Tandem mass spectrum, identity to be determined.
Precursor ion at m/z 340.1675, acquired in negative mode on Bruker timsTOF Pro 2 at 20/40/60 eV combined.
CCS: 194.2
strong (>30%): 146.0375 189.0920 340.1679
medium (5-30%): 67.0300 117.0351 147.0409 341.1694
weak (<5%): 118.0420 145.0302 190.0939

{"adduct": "[M-H]-", "formula": "C19H23N3O3", "smiles": "O1CC(C(=O)NC(C)Cn2cccn2)=Cc2ccc(OCCC)cc21"}
